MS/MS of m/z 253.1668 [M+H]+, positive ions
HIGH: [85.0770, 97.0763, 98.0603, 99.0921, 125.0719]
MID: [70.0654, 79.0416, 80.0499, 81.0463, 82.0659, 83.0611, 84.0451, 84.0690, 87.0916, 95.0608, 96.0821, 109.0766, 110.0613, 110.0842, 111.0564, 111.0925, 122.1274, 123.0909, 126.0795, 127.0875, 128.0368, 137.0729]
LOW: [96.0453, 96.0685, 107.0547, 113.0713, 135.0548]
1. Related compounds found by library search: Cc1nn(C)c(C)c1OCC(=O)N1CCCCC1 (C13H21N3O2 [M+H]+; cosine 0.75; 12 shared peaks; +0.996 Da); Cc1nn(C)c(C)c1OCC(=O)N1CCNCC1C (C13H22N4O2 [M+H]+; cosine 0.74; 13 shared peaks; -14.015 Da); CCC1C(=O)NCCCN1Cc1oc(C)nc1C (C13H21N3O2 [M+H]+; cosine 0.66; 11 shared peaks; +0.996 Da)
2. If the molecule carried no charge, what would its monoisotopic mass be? 252.1586
3. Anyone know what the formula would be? C12H20N4O2
4. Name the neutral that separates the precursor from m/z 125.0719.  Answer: C6H12N2O
5. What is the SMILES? Cc1nn(C)c(C)c1OCC(=O)N1CCNCC1
6. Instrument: Bruker timsTOF Pro 2
7. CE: 60 eV
8. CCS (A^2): 160.8
